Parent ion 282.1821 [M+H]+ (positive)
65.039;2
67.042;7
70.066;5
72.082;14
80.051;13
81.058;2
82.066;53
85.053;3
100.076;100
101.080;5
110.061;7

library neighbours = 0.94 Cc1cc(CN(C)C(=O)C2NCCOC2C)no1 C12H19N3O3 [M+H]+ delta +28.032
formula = C14H23N3O3
groups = amide; secondary amine; morpholine
smiles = CCc1noc(CC)c1CNC(=O)C1NCCOC1C
name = (2R,3S)-N-[(3,5-diethyl-1,2-oxazol-4-yl)methyl]-2-methylmorpholine-3-carboxamide
instrument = Bruker timsTOF Pro 2
collision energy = 60 eV
ccs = 173.9
